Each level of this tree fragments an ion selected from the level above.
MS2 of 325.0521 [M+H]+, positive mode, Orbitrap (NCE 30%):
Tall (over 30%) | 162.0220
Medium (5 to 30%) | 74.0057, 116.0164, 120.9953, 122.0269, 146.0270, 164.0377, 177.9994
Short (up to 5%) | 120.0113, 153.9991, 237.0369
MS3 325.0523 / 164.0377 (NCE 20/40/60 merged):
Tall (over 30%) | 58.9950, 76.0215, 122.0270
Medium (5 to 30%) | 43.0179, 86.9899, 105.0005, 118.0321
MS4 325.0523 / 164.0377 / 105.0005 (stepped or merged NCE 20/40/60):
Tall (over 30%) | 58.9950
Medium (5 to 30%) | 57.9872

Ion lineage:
C10H17N2O6S2+, minus C5H7NO3S gives C5H10NO3S+, minus C2H5NO gives C3H5O2S+
1. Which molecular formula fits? C10H16N2O6S2
2. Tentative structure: CC(=O)NC(CSSCC(NC(C)=O)C(=O)O)C(=O)O
3. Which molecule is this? N,N'-Diacetyl-L-cystine
